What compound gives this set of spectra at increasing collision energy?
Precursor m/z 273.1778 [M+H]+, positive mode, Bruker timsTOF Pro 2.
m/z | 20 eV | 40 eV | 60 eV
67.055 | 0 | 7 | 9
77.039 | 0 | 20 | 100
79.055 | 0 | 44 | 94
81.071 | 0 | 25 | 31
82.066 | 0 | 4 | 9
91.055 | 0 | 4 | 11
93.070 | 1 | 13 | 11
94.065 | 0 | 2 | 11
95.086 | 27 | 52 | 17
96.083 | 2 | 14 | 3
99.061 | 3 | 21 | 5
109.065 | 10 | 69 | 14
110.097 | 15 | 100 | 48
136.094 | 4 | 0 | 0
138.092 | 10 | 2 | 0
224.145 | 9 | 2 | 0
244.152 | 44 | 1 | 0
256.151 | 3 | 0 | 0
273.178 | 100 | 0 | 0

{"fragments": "244.152 C13H20F2NO+; 110.097 C7H12N+; 109.065 C7H9O+; 99.061 C6H8F+; 96.083 C6H10N+; 95.086 C7H11+; 94.065 C6H8N+; 93.070 C7H9+", "formula": "C14H22F2N2O", "smiles": "O=C(NCC1(C)CC(F)(F)C1)C1NCC12CCCC2"}
